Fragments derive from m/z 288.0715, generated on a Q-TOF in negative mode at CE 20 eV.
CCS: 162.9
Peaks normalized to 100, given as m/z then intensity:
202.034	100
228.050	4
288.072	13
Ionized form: [M-H]-
Formula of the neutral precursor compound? C12H16FNO4S
Formula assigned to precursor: C12H15FNO4S-
How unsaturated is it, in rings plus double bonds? 5
Functional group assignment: carboxylic acid, sulfonamide, benzene ring, aryl fluoride
Report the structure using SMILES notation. Cc1cc(S(=O)(=O)NC(C)CC(=O)O)cc(C)c1F
